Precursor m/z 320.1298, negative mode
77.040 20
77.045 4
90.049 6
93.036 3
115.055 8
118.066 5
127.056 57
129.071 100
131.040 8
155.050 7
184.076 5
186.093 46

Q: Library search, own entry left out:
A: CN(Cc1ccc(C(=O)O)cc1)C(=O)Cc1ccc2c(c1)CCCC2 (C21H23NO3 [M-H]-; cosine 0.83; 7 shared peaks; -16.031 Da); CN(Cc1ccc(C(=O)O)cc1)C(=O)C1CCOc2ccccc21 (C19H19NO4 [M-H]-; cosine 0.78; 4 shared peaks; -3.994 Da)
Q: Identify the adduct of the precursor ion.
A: [M-H]-
Q: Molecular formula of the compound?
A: C20H19NO3
Q: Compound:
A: 4-[(1-{1H,1aH,6H,6aH-cyclopropa[a]inden-1-yl}-N-methylformamido)methyl]benzoic acid
Q: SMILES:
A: CN(Cc1ccc(C(=O)O)cc1)C(=O)C1C2Cc3ccccc3C21
Q: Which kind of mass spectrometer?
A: Bruker timsTOF Pro 2
Q: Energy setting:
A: 60 eV
Q: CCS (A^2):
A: 185.9
